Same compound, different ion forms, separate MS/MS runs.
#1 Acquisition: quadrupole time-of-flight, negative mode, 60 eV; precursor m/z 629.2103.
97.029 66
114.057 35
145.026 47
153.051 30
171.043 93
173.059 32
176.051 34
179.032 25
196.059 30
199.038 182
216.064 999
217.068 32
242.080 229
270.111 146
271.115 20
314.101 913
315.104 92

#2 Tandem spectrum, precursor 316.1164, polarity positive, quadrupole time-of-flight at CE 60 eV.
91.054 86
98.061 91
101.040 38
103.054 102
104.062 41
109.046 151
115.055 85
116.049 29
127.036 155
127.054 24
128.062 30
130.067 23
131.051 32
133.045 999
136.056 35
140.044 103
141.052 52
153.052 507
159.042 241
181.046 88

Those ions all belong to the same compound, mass 315.1088 from 629.2103 as [2M-H]-, 315.1091 from 316.1164 as [M+H]+.
What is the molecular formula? C15H16F3NO3. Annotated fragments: from the [2M-H]- precursor, 314.101 C15H15F3NO3-, 270.111 C14H15F3NO-, 242.080 C12H11F3NO-, 216.064 C10H9F3NO-, 97.029 C5H5O2-. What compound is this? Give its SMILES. O=C(CCc1cccc(C(F)(F)F)c1)NC1CC(C(=O)O)C1.
